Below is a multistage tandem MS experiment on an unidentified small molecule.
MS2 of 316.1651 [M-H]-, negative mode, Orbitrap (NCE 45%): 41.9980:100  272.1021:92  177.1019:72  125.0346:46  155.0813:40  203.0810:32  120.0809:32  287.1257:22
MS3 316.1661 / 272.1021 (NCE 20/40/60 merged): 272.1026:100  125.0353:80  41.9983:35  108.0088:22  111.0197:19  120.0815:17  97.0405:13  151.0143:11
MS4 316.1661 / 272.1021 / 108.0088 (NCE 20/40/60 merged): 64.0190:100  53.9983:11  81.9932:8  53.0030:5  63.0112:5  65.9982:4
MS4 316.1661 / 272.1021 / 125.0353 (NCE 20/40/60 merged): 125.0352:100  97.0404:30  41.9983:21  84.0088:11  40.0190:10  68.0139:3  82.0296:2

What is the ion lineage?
C17H22N3O3-, minus C3H8 gives C14H14N3O3-, minus C9H12N2O gives C5H2NO2-
C17H22N3O3-, minus C3H8 gives C14H14N3O3-, minus C9H9NO gives C5H5N2O2-
Which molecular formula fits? C17H23N3O3
Write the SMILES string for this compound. CCC1(CC)NC(=O)N(CC(=O)Nc2cc(C)cc(C)c2)C1=O
